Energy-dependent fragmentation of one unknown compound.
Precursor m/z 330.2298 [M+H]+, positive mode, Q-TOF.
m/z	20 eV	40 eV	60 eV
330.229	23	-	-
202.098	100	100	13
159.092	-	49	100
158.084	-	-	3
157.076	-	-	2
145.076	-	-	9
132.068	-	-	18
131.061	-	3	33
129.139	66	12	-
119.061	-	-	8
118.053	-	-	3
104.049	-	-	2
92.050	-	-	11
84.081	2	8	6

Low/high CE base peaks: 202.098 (C11H12N3O+) / 159.092 (C10H11N2+).
{"fragments": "202.098 C11H12N3O+; 159.092 C10H11N2+; 132.068 C8H8N2+; 131.061 C8H7N2+; 129.139 C7H17N2+; 92.050 C6H6N+", "formula": "C18H27N5O", "smiles": "CN(C)CC1CCN(C(=O)NCCCc2nc3ccccc3[nH]2)C1"}
